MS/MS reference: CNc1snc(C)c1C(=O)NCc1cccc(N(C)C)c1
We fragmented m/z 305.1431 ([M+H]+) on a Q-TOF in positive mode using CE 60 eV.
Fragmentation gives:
**5-30%** 74.0061,84.9745,93.0708 [C7H9+],94.0655,105.0703 [C8H9+],114.0013,133.0891 [C9H11N+],135.0926 [C8H11N2+],155.0279 [C6H7N2OS+]
**above 30% of base peak** 77.0386 [C6H5+],82.0290,86.0060,91.0546 [C7H7+],118.0659 [C8H8N+],119.0731 [C8H9N+],134.0970 [C9H12N+]
CCS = 178.9
